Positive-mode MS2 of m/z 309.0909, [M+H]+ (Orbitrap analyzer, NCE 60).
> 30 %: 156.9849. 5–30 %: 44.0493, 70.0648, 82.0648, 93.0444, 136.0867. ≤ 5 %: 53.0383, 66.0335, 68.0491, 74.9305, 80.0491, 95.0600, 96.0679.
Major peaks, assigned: 156.9849 C7H3ClFO+; 136.0867 C7H10N3+; 95.0600 C5H7N2+; 93.0444 C5H5N2+; 44.0493 C2H6N+. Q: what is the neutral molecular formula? C14H14ClFN4O. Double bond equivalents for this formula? 9. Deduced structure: c1cc(F)c(C(=O)NCc2nccc(N(C)C)n2)c(Cl)c1.
